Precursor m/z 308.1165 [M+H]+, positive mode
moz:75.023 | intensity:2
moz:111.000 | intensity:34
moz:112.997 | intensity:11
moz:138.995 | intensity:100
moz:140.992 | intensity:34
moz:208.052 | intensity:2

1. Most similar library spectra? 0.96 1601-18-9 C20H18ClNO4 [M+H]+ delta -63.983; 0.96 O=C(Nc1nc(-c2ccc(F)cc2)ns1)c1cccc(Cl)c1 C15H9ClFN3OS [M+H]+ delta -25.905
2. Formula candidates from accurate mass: C10H15F2N5O4 (0.0 ppm), C8H17F4N5OS (+0.7 ppm), C15H18ClN3O2 (+1.5 ppm), C11H11F2N9 (-4.3 ppm), C8H20F2N3O5P (-5.3 ppm); 41 CHNOPSFCl formulas within 10 ppm
3. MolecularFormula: C15H18ClN3O2
4. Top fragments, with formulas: 138.995 C7H4ClO+; 111.000 C6H4Cl+
5. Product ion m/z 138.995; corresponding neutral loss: C8H15N3O
6. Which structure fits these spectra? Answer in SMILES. O=C(NC1CC1)N1CCN(C(=O)c2cccc(Cl)c2)CC1
7. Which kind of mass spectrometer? Bruker timsTOF Pro 2
8. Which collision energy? 40 eV
9. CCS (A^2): 173.0
